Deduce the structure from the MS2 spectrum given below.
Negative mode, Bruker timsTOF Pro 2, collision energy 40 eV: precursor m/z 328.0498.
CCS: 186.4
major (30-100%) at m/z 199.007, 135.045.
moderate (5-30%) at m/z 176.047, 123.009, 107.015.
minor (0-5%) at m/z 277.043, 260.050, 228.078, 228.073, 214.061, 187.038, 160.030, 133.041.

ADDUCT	[M-H]-
FORMULA	C13H15NO7S
SMILES	S(=O)(=O)(c1ccc2c(c1)OCCO2)N1CC(O)CC1C(=O)O
